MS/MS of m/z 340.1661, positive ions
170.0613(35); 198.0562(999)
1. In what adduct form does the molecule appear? [M+H]+
2. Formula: C19H21N3O3
3. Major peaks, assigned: 198.0562 C12H8NO2+, 170.0613 C11H8NO+
4. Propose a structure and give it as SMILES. CN(CC(=O)N1CCCC1)C(=O)c1ccccc1Oc1cccnc1
5. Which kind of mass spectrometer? Bruker timsTOF Pro 2
6. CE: 40 eV
7. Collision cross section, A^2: 177.4
